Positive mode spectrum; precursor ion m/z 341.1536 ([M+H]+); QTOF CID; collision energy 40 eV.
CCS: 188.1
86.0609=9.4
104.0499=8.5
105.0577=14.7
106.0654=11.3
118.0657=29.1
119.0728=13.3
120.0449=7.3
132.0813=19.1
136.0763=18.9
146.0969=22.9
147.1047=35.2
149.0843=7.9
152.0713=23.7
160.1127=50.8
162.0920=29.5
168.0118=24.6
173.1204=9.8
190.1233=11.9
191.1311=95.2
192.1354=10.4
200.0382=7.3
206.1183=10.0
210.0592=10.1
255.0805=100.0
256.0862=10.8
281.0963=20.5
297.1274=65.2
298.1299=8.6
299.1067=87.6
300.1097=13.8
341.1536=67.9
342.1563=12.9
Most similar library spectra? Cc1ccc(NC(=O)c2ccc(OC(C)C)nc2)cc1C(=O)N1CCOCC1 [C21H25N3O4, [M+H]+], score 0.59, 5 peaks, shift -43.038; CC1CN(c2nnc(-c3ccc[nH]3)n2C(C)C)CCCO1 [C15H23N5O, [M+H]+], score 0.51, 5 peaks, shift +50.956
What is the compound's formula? C16H24N2O4S
Formula, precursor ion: C16H25N2O4S+
Label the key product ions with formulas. 299.1067 C13H19N2O4S+, 255.0805 C11H15N2O3S+, 191.1311 C12H17NO+
So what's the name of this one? 2-ethyl-4-[4-(morpholine-4-sulfonyl)phenyl]morpholine
Annotation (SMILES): c1cc(S(=O)(=O)N2CCOCC2)ccc1N1CCOC(CC)C1
